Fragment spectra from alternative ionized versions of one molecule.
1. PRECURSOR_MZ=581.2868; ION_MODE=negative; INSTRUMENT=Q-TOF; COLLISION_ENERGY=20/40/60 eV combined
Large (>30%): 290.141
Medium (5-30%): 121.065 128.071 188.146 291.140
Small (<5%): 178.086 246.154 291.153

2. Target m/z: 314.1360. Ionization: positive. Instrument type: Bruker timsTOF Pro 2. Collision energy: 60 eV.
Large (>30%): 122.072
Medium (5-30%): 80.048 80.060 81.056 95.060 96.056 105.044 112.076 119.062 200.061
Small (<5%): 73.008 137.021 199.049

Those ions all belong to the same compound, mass 291.1470 from 581.2868 as [2M-H]-, 291.1468 from 314.1360 as [M+Na]+.
Formula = C16H21NO4
Fragments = from the [2M-H]- precursor, 290.141 C16H20NO4-; 178.086 C10H12NO2-; 128.071 C6H10NO2-; 121.065 C8H9O-
Name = 1-[2-(3,4-dimethylphenoxy)acetyl]piperidine-3-carboxylic acid
Smiles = Cc1ccc(OCC(=O)N2CCCC(C(=O)O)C2)cc1C
